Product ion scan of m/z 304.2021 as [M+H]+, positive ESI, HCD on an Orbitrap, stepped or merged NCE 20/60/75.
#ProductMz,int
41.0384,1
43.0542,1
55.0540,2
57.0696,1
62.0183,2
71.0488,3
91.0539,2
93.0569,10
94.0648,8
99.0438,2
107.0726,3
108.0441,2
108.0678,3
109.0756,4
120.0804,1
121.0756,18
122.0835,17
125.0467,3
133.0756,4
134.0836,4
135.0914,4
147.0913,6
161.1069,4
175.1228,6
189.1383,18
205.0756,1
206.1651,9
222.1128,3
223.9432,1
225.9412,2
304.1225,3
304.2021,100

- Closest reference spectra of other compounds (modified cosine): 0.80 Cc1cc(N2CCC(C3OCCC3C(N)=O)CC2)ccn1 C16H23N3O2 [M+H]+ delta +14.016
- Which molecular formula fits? C17H25N3O2
- What's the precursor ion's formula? C17H26N3O2+
- Main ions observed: 206.1651 C12H20N3+; 189.1383 C12H17N2+; 122.0835 C7H10N2+; 121.0756 C7H9N2+; 93.0569 C6H7N+
- Degrees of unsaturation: 7
- Give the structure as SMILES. Cc1cc(N2CCC(CNC(=O)C3CCOC3)CC2)ccn1
